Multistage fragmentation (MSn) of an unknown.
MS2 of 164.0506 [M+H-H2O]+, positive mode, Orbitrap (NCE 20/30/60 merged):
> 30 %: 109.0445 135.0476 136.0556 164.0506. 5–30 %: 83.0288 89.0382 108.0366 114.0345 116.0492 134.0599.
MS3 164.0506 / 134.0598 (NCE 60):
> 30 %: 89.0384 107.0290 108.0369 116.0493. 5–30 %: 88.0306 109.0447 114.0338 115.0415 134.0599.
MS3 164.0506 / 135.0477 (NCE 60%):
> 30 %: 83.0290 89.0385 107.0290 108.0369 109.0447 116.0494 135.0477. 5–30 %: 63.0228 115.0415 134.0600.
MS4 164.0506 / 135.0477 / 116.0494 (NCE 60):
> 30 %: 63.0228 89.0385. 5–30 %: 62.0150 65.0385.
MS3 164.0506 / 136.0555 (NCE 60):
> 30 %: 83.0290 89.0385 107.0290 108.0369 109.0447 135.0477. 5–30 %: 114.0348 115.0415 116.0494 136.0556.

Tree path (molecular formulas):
C9H7FNO+, minus CHO gives C8H6FN+, minus F gives C8H6N+
C9H7FNO+, minus CO gives C8H7FN+
1. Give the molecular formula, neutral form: C9H8FNO2
2. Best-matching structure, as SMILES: O=C(O)C1(c2ccc(F)cn2)CC1
